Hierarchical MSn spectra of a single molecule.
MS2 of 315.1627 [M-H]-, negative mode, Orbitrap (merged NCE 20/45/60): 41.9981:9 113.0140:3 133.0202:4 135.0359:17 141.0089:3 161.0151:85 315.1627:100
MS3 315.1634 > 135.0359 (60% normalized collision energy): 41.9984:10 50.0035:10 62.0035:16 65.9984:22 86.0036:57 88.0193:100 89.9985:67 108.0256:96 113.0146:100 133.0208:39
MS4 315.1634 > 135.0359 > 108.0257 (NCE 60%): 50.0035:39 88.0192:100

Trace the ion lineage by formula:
C17H20FN4O- -(C10H16N2O)-> C7H4FN2- -(CHN)-> C6H3FN-
What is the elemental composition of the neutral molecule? C17H21FN4O
Structure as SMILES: N#Cc1cc(NC(=O)N2CCC(CN3CCCC3)C2)ccc1F
